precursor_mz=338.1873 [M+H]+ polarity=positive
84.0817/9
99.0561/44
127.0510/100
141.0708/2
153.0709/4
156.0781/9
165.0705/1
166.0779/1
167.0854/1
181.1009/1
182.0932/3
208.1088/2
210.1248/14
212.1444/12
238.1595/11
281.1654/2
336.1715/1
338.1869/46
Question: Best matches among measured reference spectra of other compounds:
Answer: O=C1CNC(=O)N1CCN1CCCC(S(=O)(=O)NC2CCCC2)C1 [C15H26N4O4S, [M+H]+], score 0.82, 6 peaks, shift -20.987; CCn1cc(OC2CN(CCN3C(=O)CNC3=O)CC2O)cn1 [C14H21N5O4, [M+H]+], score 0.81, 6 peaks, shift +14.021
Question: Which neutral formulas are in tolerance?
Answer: C17H24FN3O3 (-0.4 ppm), C11H25FN7O2P (+2.6 ppm), C20H23N3O2 (+3.0 ppm), C25H23N (-9.0 ppm); 29 CHNOPSFCl formulas within 10 ppm
Question: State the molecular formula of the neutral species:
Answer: C20H23N3O2
Question: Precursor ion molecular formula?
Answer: C20H24N3O2+
Question: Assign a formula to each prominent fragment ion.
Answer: 238.1595 C17H20N+; 212.1444 C15H18N+; 210.1248 C10H16N3O2+; 156.0781 C6H10N3O2+; 153.0709 C12H9+; 127.0510 C5H7N2O2+; 99.0561 C4H7N2O+; 84.0817 C5H10N+
Question: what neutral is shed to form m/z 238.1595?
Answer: C3H4N2O2
Question: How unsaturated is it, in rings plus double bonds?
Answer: 11
Question: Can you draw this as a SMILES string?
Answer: O=C1CNC(=O)N1CCN1CCC(c2cccc3ccccc23)CC1
Question: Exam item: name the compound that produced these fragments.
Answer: 3-{2-[4-(naphthalen-1-yl)piperidin-1-yl]ethyl}imidazolidine-2,4-dione
Question: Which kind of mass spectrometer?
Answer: Bruker timsTOF Pro 2
Question: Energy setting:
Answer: 40 eV
Question: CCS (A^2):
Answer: 187.3
